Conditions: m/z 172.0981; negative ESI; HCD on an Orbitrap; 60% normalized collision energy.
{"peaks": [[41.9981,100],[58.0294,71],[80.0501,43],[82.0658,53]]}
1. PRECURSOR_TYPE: [M-H]-
2. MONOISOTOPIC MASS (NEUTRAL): 173.1052
3. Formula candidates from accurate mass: C8H15NO3 (+1.1 ppm)
4. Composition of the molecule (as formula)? C8H15NO3
5. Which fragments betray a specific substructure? 41.9981 = cyanate
6. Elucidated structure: OC(=O)CCCCCNC(C)=O
7. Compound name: 6-Acetamidohexanoic acid
